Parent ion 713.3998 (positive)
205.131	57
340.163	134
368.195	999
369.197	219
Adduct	[2M+Na]+
Formula	C19H27N3O3
Fragments	368.195 C19H27N3NaO3+, 340.163 C17H23N3NaO3+, 205.131 C10H18N2NaO+
Rdbe	8
Groups	amide; pyridine; pyrrolidine
Smiles	CCOc1nc(C)ccc1C(=O)NC1CCC(C(=O)N2CCCC2)C1
Instrument	Bruker timsTOF Pro 2
Collision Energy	60 eV
Ccs	273.3
